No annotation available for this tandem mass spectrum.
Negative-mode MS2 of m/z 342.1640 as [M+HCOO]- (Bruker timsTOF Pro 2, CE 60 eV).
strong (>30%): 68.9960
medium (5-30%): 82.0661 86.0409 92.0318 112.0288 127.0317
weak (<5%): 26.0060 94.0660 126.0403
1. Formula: C12H22F3N3O2
2. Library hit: (2S)-N,N-dimethyl-2-{[(1,1,1-trifluoro-3-methylpentan-2-yl)carbamoyl]amino}propanamide
3. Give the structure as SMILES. CCC(C)C(NC(=O)NC(C)C(=O)N(C)C)C(F)(F)F
